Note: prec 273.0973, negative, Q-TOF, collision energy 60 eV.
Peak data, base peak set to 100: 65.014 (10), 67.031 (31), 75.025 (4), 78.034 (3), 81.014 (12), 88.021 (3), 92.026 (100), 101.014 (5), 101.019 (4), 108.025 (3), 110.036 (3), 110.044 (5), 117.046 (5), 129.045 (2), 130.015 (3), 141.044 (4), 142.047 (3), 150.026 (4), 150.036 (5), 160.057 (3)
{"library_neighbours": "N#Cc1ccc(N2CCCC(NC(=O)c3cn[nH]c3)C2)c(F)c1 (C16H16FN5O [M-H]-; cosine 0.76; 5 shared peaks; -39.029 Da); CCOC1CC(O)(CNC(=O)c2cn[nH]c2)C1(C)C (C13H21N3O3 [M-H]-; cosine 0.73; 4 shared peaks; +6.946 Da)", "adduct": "[M-H]-", "neutral_mass": "274.1041", "formula": "C11H13F3N4O", "groups": "amide, secondary amine, piperidine, pyrrolidine, pyrazole, trifluoromethyl", "smiles": "O=C(NCC12CNCC1(C(F)(F)F)C2)c1ccn[nH]1"}
